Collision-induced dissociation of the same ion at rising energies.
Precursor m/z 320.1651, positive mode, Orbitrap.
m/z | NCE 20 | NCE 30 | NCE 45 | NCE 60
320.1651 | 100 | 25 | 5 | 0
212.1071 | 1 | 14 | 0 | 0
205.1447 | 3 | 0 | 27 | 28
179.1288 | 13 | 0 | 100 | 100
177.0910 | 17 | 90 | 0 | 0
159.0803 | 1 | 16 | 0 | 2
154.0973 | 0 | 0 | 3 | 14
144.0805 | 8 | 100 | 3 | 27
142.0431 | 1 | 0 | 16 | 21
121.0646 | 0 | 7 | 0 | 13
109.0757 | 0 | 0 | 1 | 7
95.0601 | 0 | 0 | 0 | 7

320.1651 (C14H22N7S+) dominates at low energy and 179.1288 (C9H15N4+) at high energy.
Q: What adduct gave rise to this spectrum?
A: [M+H]+
Q: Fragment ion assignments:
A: 205.1447 C11H17N4+, 179.1288 C9H15N4+, 142.0431 C5H8N3S+
Q: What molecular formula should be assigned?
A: C14H21N7S
Q: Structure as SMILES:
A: Cc1cc(N(C)C)nc(N2CCN(c3nnc(C)s3)CC2)n1
